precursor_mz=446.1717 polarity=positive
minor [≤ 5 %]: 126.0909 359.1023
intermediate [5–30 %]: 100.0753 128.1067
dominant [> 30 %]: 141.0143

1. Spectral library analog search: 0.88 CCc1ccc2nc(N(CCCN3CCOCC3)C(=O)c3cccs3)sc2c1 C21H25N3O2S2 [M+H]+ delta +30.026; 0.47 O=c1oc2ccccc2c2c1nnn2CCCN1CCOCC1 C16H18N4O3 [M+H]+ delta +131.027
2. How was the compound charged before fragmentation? [M+H]+
3. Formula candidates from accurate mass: C23H25F2N3O2S (+2.0 ppm), C13H27N5O12 (-2.7 ppm), C17H28Cl2F3N5O (+4.8 ppm); 101 CHNOPSFCl formulas within 5 ppm
4. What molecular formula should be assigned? C23H25F2N3O2S
5. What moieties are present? amide; tertiary amine; benzene ring; morpholine; thiazole; aryl fluoride
6. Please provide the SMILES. Cc1ccc(C)c2sc(N(CCCN3CCOCC3)C(=O)c3ccc(F)cc3F)nc12
7. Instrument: Orbitrap ID-X
8. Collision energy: 60% (normalized)
